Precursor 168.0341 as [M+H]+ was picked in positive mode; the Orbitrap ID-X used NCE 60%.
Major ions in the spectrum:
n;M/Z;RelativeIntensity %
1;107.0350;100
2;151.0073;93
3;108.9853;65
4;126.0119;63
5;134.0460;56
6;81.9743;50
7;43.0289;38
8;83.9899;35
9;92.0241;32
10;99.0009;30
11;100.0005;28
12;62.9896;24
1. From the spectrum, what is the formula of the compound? C5H5N5S
2. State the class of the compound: Organoheterocyclic compounds > Imidazopyrimidines > Purines and purine derivatives
3. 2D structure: Nc1nc(S)c2[nH]cnc2n1
4. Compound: 6-Thioguanine
